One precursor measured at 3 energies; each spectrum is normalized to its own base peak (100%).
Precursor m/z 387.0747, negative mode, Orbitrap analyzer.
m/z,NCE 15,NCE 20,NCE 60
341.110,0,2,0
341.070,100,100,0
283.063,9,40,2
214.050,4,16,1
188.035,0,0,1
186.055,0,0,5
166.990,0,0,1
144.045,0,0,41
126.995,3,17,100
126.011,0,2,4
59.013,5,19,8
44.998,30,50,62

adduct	[M+HCOO]-
fragments	341.070 C18H14ClN2O3-; 214.050 C12H8NO3-; 59.013 C2H3O2-
formula	C18H15ClN2O3
smiles	O=C(COc1ccc(Cl)cc1)NCc1cncc(-c2ccco2)c1
